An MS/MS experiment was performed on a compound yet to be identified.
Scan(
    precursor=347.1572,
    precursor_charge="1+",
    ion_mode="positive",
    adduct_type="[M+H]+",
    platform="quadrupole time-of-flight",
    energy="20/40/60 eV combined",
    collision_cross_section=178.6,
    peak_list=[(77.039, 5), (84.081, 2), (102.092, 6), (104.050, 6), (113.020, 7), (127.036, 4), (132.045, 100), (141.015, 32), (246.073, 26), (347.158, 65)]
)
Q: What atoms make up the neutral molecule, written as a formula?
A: C19H20F2N2O2
Q: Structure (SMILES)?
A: O=C(Nc1ccccc1CN1CCC(O)CC1)c1cc(F)ccc1F
Q: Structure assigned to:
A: 2,5-difluoro-N-{2-[(4-hydroxypiperidin-1-yl)methyl]phenyl}benzamide
